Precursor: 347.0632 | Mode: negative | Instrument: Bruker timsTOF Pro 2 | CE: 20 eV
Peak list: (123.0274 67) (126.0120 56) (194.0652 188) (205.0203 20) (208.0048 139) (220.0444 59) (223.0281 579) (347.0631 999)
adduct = [M-H]-
candidate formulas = C14H20O6S2 (+1.0 ppm), C17H17ClN2O2S (+1.6 ppm), C23H9FN2O (+1.7 ppm), C9H18ClFN4O5S (+9.9 ppm); 116 CHNOPSFCl formulas within 10 ppm
formula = C17H17ClN2O2S
fragments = 223.0281 C10H8ClN2O2-, 220.0444 C11H10NO2S-, 208.0048 C9H5ClN2O2-, 194.0652 C10H12NOS-, 123.0274 C7H7S-
smiles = CN(CC(=O)Nc1cccc(Cl)c1)C(=O)c1cc2c(s1)CCC2
